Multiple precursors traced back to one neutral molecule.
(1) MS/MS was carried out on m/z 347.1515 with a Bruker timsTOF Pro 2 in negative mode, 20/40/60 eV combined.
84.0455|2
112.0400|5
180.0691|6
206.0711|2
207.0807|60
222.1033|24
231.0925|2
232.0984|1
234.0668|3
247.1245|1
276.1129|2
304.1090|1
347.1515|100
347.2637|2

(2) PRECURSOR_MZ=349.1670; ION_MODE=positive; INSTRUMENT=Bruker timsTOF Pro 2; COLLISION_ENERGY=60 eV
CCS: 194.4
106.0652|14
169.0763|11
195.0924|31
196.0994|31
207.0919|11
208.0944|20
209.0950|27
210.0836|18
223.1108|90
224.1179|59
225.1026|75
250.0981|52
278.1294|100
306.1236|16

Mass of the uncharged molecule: 348.1588 from 347.1515 as [M-H]-; 348.1597 from 349.1670 as [M+H]+.
Composition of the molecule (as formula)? C20H20N4O2. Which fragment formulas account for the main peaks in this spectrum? from the [M-H]- precursor, 234.0668 C14H8N3O-, 222.1033 C14H12N3-, 112.0400 C5H6NO2-. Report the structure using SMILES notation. CN1CC(C(=O)Nc2ccc(-c3nc4ccccc4n3C)cc2)CC1=O.
